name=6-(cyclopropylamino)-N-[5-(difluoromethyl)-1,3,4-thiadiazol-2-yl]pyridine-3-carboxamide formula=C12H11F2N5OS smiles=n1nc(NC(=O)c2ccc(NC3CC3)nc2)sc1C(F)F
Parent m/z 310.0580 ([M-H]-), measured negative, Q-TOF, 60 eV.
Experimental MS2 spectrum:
strong (>30%): 116.0262 117.0333 159.0310 160.0394 173.0469 185.0474 201.0789
medium (5-30%): 78.0350 [C5H4N-] 91.0302 [C5H3N2-] 105.0458 [C6H5N2-] 142.0408 [C8H4N3-] 145.0270 146.0360 [C7H4N3O-] 171.0296
weak (<5%): 89.0159 117.0454 [C7H5N2-] 130.0412 [C7H4N3-] 131.0614 [C8H7N2-] 158.0707 [C9H8N3-] 158.0744
CCS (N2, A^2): 171.2
